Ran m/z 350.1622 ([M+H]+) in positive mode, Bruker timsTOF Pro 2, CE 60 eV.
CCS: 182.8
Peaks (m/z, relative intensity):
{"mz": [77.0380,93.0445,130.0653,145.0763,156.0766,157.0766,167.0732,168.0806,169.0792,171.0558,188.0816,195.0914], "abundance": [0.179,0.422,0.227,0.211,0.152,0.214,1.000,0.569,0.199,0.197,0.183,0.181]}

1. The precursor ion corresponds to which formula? C19H20N5O2+
2. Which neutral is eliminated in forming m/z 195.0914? C6H9N3O2
3. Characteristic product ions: 77.0380 = phenyl
4. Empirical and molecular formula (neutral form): C19H19N5O2
5. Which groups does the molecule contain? amide, benzene ring, pyrazole, pyrimidine
6. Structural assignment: Cc1cc(C(=O)NC2CCOC2c2ccnn2-c2ccccc2)ncn1
